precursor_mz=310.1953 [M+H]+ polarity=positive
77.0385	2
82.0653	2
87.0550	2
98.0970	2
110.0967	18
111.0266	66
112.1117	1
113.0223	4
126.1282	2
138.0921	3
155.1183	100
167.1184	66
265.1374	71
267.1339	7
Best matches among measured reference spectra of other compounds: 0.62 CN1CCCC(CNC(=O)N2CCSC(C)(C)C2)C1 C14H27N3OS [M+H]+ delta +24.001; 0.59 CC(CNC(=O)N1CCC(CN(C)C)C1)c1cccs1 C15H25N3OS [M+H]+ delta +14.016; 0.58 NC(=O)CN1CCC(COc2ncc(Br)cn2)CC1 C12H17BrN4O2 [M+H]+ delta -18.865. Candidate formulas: C16H27N3OS (+1.7 ppm), C21H24FN (-4.1 ppm), C15H32ClNOS (-4.2 ppm), C12H27N3O6 (-6.3 ppm), C16H24FN3O2 (+9.0 ppm); 16 CHNOPSFCl formulas within 10 ppm. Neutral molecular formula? C16H27N3OS. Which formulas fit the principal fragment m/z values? 265.1374 C14H21N2OS+; 167.1184 C9H15N2O+; 155.1183 C8H15N2O+; 138.0921 C8H12NO+; 111.0266 C6H7S+; 110.0967 C7H12N+. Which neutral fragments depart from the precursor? C2H7N (dimethylamine or ethylamine) to 265.1374. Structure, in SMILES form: Cc1ccsc1CNC(=O)CN1CCC(CN(C)C)CC1. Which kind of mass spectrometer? Bruker timsTOF Pro 2. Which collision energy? 40 eV. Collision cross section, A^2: 175.8.
